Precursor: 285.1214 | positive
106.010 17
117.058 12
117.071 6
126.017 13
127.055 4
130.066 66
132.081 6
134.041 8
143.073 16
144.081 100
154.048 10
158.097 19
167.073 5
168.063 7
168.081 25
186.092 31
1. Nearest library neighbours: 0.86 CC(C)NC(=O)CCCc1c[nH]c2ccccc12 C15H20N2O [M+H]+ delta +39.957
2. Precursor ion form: [M+H]+
3. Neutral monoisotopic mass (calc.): 284.1136
4. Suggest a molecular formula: C14H15F3N2O
5. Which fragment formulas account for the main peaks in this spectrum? 186.092 C12H12NO+; 168.081 C12H10N+; 158.097 C11H12N+; 144.081 C10H10N+; 143.073 C10H9N+; 130.066 C9H8N+; 126.017 C3H3F3NO+; 106.010 C3H2F2NO+
6. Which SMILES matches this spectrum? c1ccc2c(CCCC(=O)NCC(F)(F)F)c[nH]c2c1
7. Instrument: Bruker timsTOF Pro 2
8. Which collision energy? 40 eV
9. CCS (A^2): 161.3
